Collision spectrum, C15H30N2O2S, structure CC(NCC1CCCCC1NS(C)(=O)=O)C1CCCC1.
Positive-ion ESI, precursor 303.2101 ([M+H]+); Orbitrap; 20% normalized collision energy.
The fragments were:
97.1012;30 112.1121;45 207.1163;291 303.2102;999
